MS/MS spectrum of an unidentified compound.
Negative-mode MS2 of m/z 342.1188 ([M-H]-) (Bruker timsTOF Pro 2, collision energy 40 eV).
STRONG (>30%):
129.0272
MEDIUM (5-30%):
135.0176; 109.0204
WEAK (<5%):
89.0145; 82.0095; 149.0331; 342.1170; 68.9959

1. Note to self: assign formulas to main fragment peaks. 135.0176 C4H2F3N2-, 129.0272 C5H3F2N2-, 109.0204 C5H2FN2-
2. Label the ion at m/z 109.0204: C5H2FN2-
3. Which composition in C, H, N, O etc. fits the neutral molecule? C14H16F3N5O2
4. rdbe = 8
5. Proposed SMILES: Cn1nccc1C1OCCC1NC(=O)Cn1ccc(C(F)(F)F)n1
